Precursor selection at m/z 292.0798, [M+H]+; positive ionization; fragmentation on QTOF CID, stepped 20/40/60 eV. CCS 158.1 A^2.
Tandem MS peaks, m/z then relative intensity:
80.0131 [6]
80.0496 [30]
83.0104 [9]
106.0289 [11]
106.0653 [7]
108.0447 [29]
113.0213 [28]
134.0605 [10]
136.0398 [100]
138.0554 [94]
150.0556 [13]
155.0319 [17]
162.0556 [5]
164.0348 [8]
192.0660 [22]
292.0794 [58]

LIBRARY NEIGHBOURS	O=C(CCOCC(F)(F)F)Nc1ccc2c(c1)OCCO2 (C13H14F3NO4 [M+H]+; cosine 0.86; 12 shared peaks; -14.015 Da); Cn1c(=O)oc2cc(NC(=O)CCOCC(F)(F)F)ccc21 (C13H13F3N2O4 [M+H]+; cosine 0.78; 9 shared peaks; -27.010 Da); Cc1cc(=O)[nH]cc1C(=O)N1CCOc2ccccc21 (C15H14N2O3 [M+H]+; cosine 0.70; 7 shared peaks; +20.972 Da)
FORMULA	C12H12F3NO4
FRAGMENTS	138.0554 C7H8NO2+; 136.0398 C7H6NO2+; 80.0496 C5H6N+
RDBE	6
SMILES	O=C(CCOCC(F)(F)F)Nc1ccc2c(c1)OCO2
